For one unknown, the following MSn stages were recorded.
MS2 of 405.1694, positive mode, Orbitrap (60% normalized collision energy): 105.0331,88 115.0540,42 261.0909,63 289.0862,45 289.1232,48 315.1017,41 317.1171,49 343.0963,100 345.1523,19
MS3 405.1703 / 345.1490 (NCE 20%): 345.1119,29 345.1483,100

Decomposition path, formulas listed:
C25H25O5+, minus C2H4O2 gives C23H21O3+
Which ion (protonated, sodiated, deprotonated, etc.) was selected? [M+H]+. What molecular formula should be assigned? C25H24O5. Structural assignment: CCC(C)C(=O)c1c2c(c3oc(=O)cc(-c4ccccc4)c3c1O)C=CC(C)(C)O2. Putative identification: MAB5.
